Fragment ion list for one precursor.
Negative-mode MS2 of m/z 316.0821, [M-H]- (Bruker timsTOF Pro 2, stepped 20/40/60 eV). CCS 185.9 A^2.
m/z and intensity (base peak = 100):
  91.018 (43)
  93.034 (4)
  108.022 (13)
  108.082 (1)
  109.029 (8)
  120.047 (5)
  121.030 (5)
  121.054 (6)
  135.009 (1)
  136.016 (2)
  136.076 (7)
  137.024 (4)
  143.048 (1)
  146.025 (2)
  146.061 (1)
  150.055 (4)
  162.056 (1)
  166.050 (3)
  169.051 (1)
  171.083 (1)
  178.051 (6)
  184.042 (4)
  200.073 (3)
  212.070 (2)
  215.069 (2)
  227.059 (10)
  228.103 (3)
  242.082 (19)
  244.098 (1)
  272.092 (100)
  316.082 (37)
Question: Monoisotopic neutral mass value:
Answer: 317.0899
Question: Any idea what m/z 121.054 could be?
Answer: C7H7NO-
Question: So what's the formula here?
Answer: C16H15NO6
Question: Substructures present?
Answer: carboxylic acid, amide, benzene ring, furan
Question: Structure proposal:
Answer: Cc1oc(CN(C)C(=O)c2cccc3c2OCO3)cc1C(=O)O
